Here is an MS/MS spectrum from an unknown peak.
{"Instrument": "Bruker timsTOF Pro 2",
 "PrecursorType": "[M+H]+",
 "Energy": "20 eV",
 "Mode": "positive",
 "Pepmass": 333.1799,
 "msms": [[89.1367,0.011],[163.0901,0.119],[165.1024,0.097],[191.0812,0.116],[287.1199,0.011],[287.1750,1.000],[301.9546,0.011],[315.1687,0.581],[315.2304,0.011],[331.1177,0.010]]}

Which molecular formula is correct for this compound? C18H24N2O4. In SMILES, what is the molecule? CC(=O)N(C)c1ccc(NC(=O)CC2(C(=O)O)CCCCC2)cc1.
